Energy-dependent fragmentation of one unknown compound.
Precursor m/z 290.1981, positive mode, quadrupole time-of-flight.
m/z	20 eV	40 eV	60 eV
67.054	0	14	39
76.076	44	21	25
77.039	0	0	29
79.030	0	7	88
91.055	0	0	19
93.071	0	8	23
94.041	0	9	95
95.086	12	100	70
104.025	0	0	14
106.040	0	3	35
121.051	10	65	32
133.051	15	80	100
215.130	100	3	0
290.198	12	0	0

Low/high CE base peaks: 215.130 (C12H15N4+) / 133.051 (C6H5N4+).
Adduct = [M+H]+
Fragments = 215.130 C12H15N4+; 133.051 C6H5N4+; 121.051 C5H5N4+; 106.040 C5H4N3+; 104.025 C5H2N3+; 95.086 C7H11+; 94.041 C4H4N3+; 93.071 C7H9+
Formula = C15H23N5O
Name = 3-[({1-[(2-hydroxyethyl)(methyl)amino]cyclohexyl}methyl)amino]pyrazine-2-carbonitrile
Smiles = CN(CCO)C1(CNc2nccnc2C#N)CCCCC1
